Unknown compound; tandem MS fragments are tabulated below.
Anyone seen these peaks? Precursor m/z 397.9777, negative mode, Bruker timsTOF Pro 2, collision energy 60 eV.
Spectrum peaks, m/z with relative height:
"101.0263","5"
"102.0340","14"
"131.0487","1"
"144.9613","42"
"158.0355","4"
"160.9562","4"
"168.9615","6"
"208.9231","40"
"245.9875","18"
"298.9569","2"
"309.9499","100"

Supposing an [M-H]- ion, M works out to 397.9777 + 1.0073 = 398.9850 Da.
The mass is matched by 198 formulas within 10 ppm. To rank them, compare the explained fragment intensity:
C8H10ClF4N5O3S2 0.0 ppm, 100%
C10H8ClF2N5O6S -0.5 ppm, 100%
C15H11Cl2N3O4S +0.6 ppm, 100%
C14H11ClN3O5PS +1.1 ppm, 100%
C10H10FN3O9S2 +1.8 ppm, 100%
The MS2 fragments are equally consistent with C15H11Cl2N3O4S and with C10H10FN3O9S2; C15H11Cl2N3O4S is the formula (+0.6 ppm, RDBE 11).
Explained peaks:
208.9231 C6H3Cl2O2S-, loss of C9H7N3O2
158.0355 C8H4N3O-, loss of C7H6Cl2O3S
144.9613 C6H3Cl2-, loss of C9H7N3O4S
102.0340 C7H4N-, loss of C8H6Cl2N2O4S
ID: COC(=O)c1n[nH]c2ccc(NS(=O)(=O)c3ccc(Cl)c(Cl)c3)cc12  FORMULA: C15H11Cl2N3O4S
